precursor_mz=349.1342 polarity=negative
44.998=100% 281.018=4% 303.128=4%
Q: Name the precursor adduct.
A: [M+HCOO]-
Q: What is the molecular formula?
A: C15H20N4OS
Q: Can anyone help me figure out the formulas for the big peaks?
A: 303.128 C15H19N4OS-
Q: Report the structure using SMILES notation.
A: O=C(NCc1cccs1)N1CCC(Cn2ccnc2)CC1
Q: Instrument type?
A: Orbitrap ID-X
Q: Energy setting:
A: NCE 15%
